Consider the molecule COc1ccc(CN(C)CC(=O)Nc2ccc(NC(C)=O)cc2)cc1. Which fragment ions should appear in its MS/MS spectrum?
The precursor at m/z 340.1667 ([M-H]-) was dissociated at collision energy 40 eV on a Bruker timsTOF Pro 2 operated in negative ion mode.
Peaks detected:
strong (>30%): 149.072 [C8H9N2O-]
medium (5-30%): 106.054 [C6H6N2-] 134.061 [C8H8NO-] 175.051 [C9H7N2O2-] 189.067 [C10H9N2O2-]
weak (<5%): 133.042 [C7H5N2O-] 148.064 [C8H8N2O-]
